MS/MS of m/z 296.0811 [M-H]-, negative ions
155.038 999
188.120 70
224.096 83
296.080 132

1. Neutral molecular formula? C13H16ClN3O3
2. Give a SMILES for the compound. CC(C)c1ncc(Cl)c(C(=O)N2CCCC2C(=O)O)n1
3. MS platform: Bruker timsTOF Pro 2
4. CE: 20 eV
5. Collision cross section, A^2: 167.4
